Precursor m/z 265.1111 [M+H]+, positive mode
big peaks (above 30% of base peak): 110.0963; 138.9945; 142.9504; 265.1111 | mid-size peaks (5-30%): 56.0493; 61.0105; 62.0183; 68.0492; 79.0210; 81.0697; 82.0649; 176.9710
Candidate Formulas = C9H14F2N4O3 (+1.6 ppm), C7H16F4N4S (+2.4 ppm), C11H20O5S (+2.6 ppm), C14H17ClN2O (+3.3 ppm); 11 CHNOPSFCl formulas within 5 ppm
Formula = C14H17ClN2O
Precursor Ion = C14H18ClN2O+
Class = Benzene and substituted derivatives / Benzoic acids and derivatives
Smiles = O=C(NC1CN2CCC1CC2)c1ccc(Cl)cc1
Instrument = Orbitrap ID-X
Collision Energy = 45% (normalized)
